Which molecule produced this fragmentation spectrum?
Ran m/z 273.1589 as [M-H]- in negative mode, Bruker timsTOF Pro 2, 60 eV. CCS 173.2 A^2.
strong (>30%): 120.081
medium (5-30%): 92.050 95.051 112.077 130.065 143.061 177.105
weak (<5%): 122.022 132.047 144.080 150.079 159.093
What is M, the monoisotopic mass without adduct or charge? 274.1681
Which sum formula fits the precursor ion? C16H21N2O2-
Major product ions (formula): 144.080 C10H10N-, 143.061 C9H7N2-, 130.065 C9H8N-, 120.081 C8H10N-, 112.077 C6H10NO-, 95.051 C6H7O-, 92.050 C6H6N-
What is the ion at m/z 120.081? C8H10N-
Mass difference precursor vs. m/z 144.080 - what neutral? C6H11NO2
Neutral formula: C16H22N2O2
Index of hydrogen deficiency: 7
Substructures: amide; benzene ring
Annotated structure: CCc1ccccc1NC(=O)CNC(=O)C1CCCC1
Which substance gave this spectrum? 2-(cyclopentylformamido)-N-(2-ethylphenyl)acetamide
